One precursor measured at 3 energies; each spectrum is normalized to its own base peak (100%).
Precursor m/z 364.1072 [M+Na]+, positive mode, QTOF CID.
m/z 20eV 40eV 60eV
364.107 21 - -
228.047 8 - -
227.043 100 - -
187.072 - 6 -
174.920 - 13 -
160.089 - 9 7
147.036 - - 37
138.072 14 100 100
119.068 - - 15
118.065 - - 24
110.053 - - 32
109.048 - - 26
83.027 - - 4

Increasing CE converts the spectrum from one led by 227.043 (C10H8N2NaO3+) to one led by 138.072 (C8H9FN+).
Question: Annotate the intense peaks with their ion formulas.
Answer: 227.043 C10H8N2NaO3+; 138.072 C8H9FN+; 118.065 C8H8N+; 110.053 C7H7F+
Question: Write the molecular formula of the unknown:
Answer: C18H16FN3O3
Question: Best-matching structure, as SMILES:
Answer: Cc1cc(NCc2noc(C3COc4ccccc4O3)n2)ccc1F
